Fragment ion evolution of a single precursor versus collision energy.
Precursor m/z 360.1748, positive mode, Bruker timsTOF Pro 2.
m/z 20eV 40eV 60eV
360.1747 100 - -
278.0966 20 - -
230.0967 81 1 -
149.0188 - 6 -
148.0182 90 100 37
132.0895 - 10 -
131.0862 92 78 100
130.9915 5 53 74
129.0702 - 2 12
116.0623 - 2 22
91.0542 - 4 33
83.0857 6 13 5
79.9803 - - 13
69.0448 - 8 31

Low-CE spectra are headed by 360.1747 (C19H26N3O2S+); high-CE spectra are headed by 131.0862 (C10H11+).
Question: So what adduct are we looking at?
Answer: [M+H]+
Question: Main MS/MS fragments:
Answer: 278.0966 C13H16N3O2S+; 131.0862 C10H11+; 130.9915 C3H3N2O2S+; 129.0702 C10H9+; 116.0623 C9H8+; 91.0542 C7H7+; 83.0857 C6H11+; 79.9803 H2NO2S+
Question: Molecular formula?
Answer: C19H25N3O2S
Question: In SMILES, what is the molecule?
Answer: C1(n2cc(S(=O)(=O)NC3CCc4cc(C)ccc43)cn2)CCCCC1
